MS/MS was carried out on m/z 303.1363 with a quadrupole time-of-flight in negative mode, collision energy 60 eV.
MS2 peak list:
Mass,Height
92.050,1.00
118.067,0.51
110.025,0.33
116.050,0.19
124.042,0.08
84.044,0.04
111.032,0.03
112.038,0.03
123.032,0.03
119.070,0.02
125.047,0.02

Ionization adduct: [M-H]-
Formula: C16H20N2O4
Structure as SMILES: CN(C(=O)CCC(=O)O)C1CCCN(c2ccccc2)C1=O
What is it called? 3-[methyl(2-oxo-1-phenylpiperidin-3-yl)carbamoyl]propanoic acid
